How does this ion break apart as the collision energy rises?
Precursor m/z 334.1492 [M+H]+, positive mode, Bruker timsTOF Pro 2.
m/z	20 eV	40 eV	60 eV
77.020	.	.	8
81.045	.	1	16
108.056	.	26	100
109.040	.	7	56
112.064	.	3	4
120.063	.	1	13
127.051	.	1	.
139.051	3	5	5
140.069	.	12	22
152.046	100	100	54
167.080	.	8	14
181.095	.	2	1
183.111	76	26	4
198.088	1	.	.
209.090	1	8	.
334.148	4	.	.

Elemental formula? C13H18F3N5O2. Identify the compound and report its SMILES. COc1nccc(NC(=O)N2CCN(C(C)C(F)(F)F)CC2)n1. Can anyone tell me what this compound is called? N-(2-methoxypyrimidin-4-yl)-4-(1,1,1-trifluoropropan-2-yl)piperazine-1-carboxamide.
